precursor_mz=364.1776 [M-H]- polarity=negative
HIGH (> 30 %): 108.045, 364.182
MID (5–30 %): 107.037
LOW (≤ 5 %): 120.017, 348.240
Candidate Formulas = C20H23N5O2 (-0.8 ppm), C19H27NO6 (+2.8 ppm), C17H24FN5O3 (-3.9 ppm); 38 CHNOPSFCl formulas within 10 ppm
Formula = C20H23N5O2
Smiles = Cc1cc2ncc(C(=O)N3CCC(Oc4ccncc4C)CC3)c(C)n2n1
Instrument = Bruker timsTOF Pro 2
Collision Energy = 20/40/60 eV combined
Ccs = 199.1
